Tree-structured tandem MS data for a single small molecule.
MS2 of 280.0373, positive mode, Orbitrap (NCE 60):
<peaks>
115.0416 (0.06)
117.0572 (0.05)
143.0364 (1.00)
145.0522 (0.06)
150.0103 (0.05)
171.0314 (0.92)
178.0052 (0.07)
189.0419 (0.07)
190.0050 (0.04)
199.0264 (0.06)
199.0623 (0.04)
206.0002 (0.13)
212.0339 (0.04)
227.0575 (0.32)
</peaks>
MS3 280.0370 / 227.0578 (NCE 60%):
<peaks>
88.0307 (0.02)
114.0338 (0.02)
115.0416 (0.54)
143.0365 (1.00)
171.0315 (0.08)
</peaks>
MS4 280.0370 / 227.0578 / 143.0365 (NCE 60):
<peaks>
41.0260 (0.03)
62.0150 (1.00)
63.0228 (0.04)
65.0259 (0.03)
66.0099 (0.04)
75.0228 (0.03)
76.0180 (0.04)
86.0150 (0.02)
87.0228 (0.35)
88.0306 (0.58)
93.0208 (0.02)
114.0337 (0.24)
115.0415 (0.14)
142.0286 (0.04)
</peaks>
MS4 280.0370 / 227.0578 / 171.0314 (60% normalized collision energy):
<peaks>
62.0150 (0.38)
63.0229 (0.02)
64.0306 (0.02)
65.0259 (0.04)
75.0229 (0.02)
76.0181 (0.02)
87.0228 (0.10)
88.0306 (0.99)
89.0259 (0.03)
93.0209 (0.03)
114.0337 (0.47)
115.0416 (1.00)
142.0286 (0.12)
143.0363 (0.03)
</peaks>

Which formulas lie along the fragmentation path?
C13H11ClNO4+, minus ClH2O gives C13H9NO3+, minus C3H4O gives C10H5NO2+
1. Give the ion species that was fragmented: [M+H]+
2. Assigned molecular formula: C13H10ClNO4
3. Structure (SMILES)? O=C(O)c1c[nH]cc1-c1cc(Cl)c2c(c1)OCCO2
4. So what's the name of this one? 4-(8-chloro-2,3-dihydro-1,4-benzodioxin-6-yl)-1H-pyrrole-3-carboxylic acid
